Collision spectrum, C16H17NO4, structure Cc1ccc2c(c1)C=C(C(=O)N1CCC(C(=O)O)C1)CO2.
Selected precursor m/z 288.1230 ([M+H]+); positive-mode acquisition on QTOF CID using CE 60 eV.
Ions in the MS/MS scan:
strong (>30%): 91.0554 115.0550 127.0550 128.0632 145.0653
medium (5-30%): 102.0476 117.0702 144.0581 173.0594
weak (<5%): 77.0390 89.0395 105.0347 119.0499 130.0423 132.0585 158.0372
Collision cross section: 168.6
